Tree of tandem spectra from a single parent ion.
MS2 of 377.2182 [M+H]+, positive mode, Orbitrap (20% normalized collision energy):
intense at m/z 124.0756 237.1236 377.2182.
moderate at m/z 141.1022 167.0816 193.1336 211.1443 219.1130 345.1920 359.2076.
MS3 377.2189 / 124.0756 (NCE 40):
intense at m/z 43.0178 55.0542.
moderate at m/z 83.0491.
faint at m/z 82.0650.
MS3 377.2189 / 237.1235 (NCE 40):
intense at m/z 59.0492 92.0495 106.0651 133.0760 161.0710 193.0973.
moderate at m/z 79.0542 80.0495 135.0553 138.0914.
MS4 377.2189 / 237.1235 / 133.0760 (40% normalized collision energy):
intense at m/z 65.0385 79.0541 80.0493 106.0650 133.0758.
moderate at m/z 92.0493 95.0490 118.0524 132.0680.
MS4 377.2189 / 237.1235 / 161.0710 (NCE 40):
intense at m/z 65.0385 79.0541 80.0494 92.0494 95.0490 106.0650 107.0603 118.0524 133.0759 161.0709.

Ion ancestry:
C19H29N4O4+, minus C12H19N3O3 gives C7H10NO+
C19H29N4O4+, minus C7H12N2O gives C12H17N2O3+, minus C4H8O3 gives C8H9N2+
C19H29N4O4+, minus C7H12N2O gives C12H17N2O3+, minus C3H8O2 gives C9H9N2O+
Formula: C19H28N4O4
Smiles: O=C(NCCc1nc(C)oc1C)c1c2c(nn1CCOC)C(C)OC(C)C2
